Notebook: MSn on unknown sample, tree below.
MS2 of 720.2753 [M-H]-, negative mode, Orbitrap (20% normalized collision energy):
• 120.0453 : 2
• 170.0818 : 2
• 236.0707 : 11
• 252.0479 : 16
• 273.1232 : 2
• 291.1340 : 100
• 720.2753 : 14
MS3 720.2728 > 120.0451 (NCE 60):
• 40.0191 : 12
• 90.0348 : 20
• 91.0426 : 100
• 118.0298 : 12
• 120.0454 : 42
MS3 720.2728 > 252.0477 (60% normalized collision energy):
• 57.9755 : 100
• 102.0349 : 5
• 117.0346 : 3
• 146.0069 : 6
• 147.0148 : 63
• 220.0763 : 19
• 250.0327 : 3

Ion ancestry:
C41H42N3O7S- -(C34H36N2O6S)-> C7H6NO-
C41H42N3O7S- -(C26H32N2O6)-> C15H10NOS-
1. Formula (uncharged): C41H43N3O7S
2. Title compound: Tubacin
3. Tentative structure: O=C(CCCCCCC(=O)Nc1ccc(C2OC(CSc3nc(-c4ccccc4)c(-c4ccccc4)o3)CC(c3ccc(CO)cc3)O2)cc1)NO
